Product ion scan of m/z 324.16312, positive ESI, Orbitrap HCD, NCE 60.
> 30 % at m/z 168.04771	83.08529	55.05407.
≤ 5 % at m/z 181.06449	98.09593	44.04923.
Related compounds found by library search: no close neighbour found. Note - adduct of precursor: [M+H]+. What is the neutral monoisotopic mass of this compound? 323.1555. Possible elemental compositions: C7H21ClF3N9 (-0.7 ppm), C17H25NO3S (+1.0 ppm), C12H26ClN5OS (+3.7 ppm); 14 CHNOPSFCl formulas within 5 ppm. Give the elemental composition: C17H25NO3S. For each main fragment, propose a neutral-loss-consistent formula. 168.04771 C8H10NOS+, 98.09593 C6H12N+, 83.08529 C6H11+, 55.05407 C4H7+, 44.04923 C2H6N+. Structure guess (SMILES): CCOC(=O)c1cc(C(C)C)sc1NC(=O)C1CCCCC1.
